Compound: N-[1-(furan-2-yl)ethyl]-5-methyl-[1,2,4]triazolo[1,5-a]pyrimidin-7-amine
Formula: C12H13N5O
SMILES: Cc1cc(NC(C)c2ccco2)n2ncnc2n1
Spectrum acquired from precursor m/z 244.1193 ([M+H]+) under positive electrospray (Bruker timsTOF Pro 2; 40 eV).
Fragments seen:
# +++ [>30%]
150.078 [C6H8N5+] 109.051 95.049 [C6H7O+]
# ++ [5-30%]
108.056 67.054 [C5H7+] 67.029
CCS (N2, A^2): 153.5
